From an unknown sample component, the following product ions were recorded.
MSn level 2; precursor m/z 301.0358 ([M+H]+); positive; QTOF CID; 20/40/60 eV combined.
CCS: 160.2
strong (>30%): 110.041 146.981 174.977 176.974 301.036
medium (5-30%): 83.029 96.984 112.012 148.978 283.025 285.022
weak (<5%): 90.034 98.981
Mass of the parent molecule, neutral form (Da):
300.0277
Molecular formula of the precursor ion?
C13H9ClF3N2O+
Which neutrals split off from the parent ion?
H2O (water) to 283.025
Predicted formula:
C13H8ClF3N2O
What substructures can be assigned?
amide, benzene ring, pyridine, aryl fluoride, aryl chloride
State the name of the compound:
3-chloro-2,4-difluoro-N-[(3-fluoropyridin-2-yl)methyl]benzamide
Top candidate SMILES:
O=C(NCc1ncccc1F)c1ccc(F)c(Cl)c1F
